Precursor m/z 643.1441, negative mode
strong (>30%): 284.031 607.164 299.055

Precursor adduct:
[M+Cl]-
State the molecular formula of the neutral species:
C28H32O15
Main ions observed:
607.164 C28H31O15-
Which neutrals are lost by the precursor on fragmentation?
ClH (hydrogen chloride) to 607.164
Sum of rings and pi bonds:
13
Which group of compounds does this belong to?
Flavonoids / Flavonoid glycosides
npclassifier:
Shikimates and Phenylpropanoids; Flavonoids
Known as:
diosmin
Structure, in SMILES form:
c12c(O)cc(OC3OC(COC4OC(C)C(O)C(O)C4O)C(O)C(O)C3O)cc1oc(-c1ccc(OC)c(O)c1)cc2=O
Taxonomic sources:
Citrus reticulata, Citrus deliciosa, Pratia nummularia, Mentha x piperita and others
MS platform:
Orbitrap ID-X
Collision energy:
NCE 15/20/60 merged
